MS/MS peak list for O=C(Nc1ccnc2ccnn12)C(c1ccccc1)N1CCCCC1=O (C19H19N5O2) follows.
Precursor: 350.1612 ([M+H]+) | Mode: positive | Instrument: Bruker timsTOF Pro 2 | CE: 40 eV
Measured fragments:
strong [30-100%]: 188.1074 | medium [5-30%]: 82.0652 91.0546 105.0336 117.0708 143.0861 160.1130 304.1539 | weak [0-5%]: 145.0653 145.1013 216.1038
